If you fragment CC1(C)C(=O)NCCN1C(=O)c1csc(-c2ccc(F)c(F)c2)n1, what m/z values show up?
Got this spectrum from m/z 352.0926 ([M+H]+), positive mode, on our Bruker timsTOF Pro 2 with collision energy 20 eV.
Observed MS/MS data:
strong (>30%): 266.0568 [C12H10F2N3S+] 267.0401 [C12H9F2N2OS+] 324.0983 [C15H16F2N3OS+] 352.0927 [C16H16F2N3O2S+]
medium (5-30%): 112.0761 [C6H10NO+] 223.9987 [C10H4F2NOS+] 309.0509 [C14H11F2N2O2S+] 334.0817 [C16H14F2N3OS+]
